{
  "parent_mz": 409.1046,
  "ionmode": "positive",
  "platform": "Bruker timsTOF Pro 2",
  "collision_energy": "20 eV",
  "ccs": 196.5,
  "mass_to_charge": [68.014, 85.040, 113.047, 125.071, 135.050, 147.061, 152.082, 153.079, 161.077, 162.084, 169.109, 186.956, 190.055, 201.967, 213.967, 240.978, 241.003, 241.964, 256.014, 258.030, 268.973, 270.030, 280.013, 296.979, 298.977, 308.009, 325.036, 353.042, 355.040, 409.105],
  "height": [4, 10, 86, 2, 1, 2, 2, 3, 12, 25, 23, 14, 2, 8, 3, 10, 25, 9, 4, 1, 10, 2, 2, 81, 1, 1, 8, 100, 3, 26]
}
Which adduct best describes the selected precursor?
[M+H]+
What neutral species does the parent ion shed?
C4H8 (butene) to 353.042
Which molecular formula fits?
C18H22BrFN4O
What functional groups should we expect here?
amide, benzene ring, aryl fluoride, aryl bromide
Annotation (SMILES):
CC(C)(C)n1cc(C(=O)NC(CC2CC2)c2cc(F)cc(Br)c2)nn1
